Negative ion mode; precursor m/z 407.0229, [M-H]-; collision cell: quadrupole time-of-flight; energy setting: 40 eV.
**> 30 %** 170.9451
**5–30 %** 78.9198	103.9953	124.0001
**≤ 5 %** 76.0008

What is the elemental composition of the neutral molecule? C15H16BrF3N2O3
Label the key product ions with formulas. 170.9451 C6H4BrO-; 103.9953 C3F2NO-; 78.9198 Br-
Can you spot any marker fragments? 78.9198 = bromide
Present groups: amide; benzene ring; piperidine; trifluoromethyl; aryl bromide
Any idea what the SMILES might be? O=C(NCC(F)(F)F)C(=O)N1CCC(Oc2cccc(Br)c2)CC1
Which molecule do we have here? 2-[4-(3-bromophenoxy)piperidin-1-yl]-2-oxo-N-(2,2,2-trifluoroethyl)acetamide
